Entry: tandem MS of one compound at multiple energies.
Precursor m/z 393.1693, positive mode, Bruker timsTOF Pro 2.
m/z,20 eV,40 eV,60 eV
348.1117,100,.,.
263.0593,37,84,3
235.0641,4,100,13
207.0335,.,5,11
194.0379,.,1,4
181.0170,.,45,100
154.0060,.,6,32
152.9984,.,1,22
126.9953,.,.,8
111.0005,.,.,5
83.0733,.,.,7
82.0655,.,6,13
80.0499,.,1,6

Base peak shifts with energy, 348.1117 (C17H19ClN3O3+) first, then 181.0170 (C8H6ClN2O+) at the top of the ramp.
ADDUCT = [M+H]+
FORMULA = C19H25ClN4O3
SMILES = CCN(CC(=O)N(C)C)C(=O)C1CCN(c2noc3ccc(Cl)cc23)CC1
